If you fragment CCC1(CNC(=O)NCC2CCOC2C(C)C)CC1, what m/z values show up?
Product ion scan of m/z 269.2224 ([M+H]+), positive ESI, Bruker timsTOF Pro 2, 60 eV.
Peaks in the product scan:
67.055 99 C5H7+
70.065 20 C4H8N+
77.039 27 C6H5+
79.055 100 C6H7+
81.070 82 C6H9+
83.086 28 C6H11+
91.055 19 C7H7+
109.102 27 C8H13+
Ion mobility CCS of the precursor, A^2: 167.9
